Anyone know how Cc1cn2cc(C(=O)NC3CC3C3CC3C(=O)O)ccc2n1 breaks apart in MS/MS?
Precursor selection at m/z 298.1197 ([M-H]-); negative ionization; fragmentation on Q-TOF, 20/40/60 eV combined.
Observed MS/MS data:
[129.0448 (0.112) | 130.0556 (0.026) | 131.0617 (1.000) | 173.0712 (0.034) | 174.0666 (0.181) | 185.0571 (0.022) | 198.0678 (0.022) | 200.0818 (0.084) | 213.0894 (0.027) | 226.0987 (0.364) | 254.1301 (0.937) | 280.1088 (0.201) | 298.1204 (0.796)]
Ion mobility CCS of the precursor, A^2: 171.6
